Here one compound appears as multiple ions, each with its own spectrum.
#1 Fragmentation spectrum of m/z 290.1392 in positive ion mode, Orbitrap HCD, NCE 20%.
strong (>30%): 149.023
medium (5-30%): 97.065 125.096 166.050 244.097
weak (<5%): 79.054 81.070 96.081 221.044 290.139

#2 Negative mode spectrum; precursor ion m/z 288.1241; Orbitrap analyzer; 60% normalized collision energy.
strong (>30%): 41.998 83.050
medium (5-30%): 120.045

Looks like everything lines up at 289.1319 from 290.1392 as [M+H]+; 289.1314 from 288.1241 as [M-H]- neutral.
Identify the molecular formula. C16H19NO4. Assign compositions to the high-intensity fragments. from the [M+H]+ precursor, 244.097 C14H14NO3+, 166.050 C8H8NO3+, 149.023 C8H5O3+, 125.096 C8H13O+, 97.065 C6H9O+. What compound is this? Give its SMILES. CCOC1CC2(C1)CC2NC(=O)c1cccc(C(=O)O)c1.
